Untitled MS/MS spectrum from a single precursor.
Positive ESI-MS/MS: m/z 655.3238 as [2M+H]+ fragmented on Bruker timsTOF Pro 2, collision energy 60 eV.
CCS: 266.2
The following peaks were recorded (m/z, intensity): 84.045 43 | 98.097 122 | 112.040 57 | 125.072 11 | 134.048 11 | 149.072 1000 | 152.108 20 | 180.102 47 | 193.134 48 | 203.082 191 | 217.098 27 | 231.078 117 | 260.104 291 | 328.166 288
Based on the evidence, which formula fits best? C18H21N3O3. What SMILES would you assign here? CN(C(=O)C1CC(=O)N(C2CCCC2)C1)c1nc2ccccc2o1.
